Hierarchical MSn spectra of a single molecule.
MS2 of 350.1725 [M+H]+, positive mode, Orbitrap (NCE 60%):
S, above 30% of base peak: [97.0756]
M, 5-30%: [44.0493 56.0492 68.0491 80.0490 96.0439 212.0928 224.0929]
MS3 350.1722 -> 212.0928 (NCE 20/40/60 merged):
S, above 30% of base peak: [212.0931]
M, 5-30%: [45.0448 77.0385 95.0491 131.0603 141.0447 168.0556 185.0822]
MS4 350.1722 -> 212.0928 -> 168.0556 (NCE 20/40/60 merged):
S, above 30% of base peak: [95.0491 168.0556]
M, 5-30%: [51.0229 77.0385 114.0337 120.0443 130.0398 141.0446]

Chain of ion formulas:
C18H20N7O+ -(C7H10N2O)-> C11H10N5+ -(CH4N2)-> C10H6N3+
What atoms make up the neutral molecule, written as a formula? C18H19N7O. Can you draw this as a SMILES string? O=C1CC2(CN(c3ncnc4c3cnn4-c3ccccc3)C2)NCCN1.
